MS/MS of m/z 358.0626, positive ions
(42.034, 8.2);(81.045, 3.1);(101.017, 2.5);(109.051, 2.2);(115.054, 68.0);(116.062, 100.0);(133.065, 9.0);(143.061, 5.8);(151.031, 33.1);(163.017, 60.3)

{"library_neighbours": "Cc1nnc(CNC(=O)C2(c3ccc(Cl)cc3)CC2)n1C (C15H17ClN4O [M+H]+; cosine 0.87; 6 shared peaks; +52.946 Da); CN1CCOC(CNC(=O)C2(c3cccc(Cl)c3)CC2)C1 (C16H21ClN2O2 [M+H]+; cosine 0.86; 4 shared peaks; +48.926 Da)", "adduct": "[M+H]+", "neutral_mass": "357.0550", "candidate_formulas": "C14H22Cl2FNS2 (-0.4 ppm), C14H16ClN3O4S (+0.9 ppm), C11H18F2N3O2PS2 (+2.0 ppm), C16H7N9S (+2.3 ppm), C11H14ClF6NO3 (-3.7 ppm); 68 CHNOPSFCl formulas within 5 ppm", "formula": "C14H16ClN3O4S", "precursor_ion": "C14H17ClN3O4S+", "smiles": "n1cn(C)cc1S(=O)(=O)NCC(Cc1ccccc1Cl)C(=O)O", "instrument": "Orbitrap ID-X", "collision_energy": "NCE 60"}
